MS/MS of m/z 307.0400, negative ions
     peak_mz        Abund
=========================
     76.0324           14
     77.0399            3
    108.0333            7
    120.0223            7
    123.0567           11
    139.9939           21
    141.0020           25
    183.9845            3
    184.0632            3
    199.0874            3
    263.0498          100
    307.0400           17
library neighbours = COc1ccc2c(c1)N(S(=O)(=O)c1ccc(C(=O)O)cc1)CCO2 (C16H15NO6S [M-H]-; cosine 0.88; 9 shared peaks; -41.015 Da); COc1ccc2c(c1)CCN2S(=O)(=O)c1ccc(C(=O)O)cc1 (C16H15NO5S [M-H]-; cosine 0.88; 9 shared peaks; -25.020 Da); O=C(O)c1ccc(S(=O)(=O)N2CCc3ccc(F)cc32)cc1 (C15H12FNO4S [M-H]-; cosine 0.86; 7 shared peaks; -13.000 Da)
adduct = [M-H]-
neutral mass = 308.0467
formula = C13H12N2O5S
smiles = c1cc(C(=O)O)ccc1S(=O)(=O)Nc1cccn(C)c1=O
instrument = Bruker timsTOF Pro 2
collision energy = stepped 20/40/60 eV
ccs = 163.8
